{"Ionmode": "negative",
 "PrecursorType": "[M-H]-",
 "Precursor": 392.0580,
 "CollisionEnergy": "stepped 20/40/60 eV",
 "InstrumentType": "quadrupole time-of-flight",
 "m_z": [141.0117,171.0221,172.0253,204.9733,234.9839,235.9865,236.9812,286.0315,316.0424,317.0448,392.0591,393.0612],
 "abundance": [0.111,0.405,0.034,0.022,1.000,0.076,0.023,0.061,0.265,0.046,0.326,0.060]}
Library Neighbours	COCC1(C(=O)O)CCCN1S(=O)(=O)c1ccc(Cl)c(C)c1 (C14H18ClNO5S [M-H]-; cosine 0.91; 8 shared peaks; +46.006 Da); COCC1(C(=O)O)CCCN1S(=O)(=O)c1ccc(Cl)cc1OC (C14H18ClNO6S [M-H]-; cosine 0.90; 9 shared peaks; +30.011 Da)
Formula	C15H20ClNO7S
Fragments	316.0424 C13H15ClNO4S-; 234.9839 C8H8ClO4S-; 171.0221 C8H8ClO2-
Smiles	COCC1(C(=O)O)CCCN1S(=O)(=O)c1cc(Cl)c(OC)cc1OC
Name	1-(5-chloro-2,4-dimethoxybenzenesulfonyl)-2-(methoxymethyl)pyrrolidine-2-carboxylic acid
